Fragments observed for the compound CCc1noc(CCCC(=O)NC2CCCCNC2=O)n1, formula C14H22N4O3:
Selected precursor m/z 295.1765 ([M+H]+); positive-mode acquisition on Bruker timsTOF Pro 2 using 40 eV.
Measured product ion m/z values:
68.050=7 (C4H6N+)
69.009=12 (C2HN2O+)
71.060=59 (C3H7N2+)
83.060=3 (C4H7N2+)
84.081=100 (C5H10N+)
86.061=7 (C4H8NO+)
96.045=18 (C5H6NO+)
96.081=4 (C6H10N+)
97.029=5 (C5H5O2+)
97.040=4 (C4H5N2O+)
97.076=3 (C5H9N2+)
111.056=44 (C5H7N2O+)
111.092=5 (C6H11N2+)
112.077=4 (C6H10NO+)
113.071=12 (C5H9N2O+)
125.072=5 (C6H9N2O+)
129.103=32 (C6H13N2O+)
139.051=32 (C6H7N2O2+)
139.087=30 (C7H11N2O+)
167.082=34 (C8H11N2O2+)
Ion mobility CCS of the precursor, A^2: 168.5
